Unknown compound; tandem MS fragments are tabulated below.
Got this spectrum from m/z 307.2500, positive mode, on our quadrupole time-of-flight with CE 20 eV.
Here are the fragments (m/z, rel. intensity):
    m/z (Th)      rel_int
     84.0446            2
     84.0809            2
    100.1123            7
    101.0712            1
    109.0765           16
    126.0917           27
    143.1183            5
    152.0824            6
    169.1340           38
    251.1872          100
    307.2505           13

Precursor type [M+H]+; M(neutral) = 307.2500 - 1.0073 = 306.2427 Da.
Searched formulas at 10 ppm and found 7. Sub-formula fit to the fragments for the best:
C14H31FN4O2 -1.2 ppm, 8%
C17H30N4O +2.5 ppm, 100%
C15H35N2O2P -2.9 ppm, 8%
C14H34N4OS -8.5 ppm, 8%
C17H30N4O accounts for the largest share of fragment intensity and is selected (+2.5 ppm, RDBE 5).
Diagnostic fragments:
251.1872 C13H23N4O+, loss of butene (C4H8)
169.1340 C9H17N2O+, loss of C8H14N2
152.0824 C7H10N3O+, loss of C10H21N
143.1183 C7H15N2O+, loss of C10H16N2
126.0917 C7H12NO+, loss of C10H19N3
109.0765 C6H9N2+, loss of C11H22N2O
100.1123 C6H14N+, loss of C11H17N3O
Parts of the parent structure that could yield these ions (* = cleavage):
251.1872 *n1cc(C(C)NC(=O)N(C(C)C)C2CC2)c(C)n1
169.1340 *C(C)NC(=O)N(C(C)C)C1CC1
152.0824 *C(=O)NC(C)c1cn(*)nc1C
143.1183 *NC(=O)N(C(C)C)C1CC1
This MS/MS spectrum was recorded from Cc1nn(C(C)(C)C)cc1C(C)NC(=O)N(C(C)C)C1CC1, which has the formula C17H30N4O.
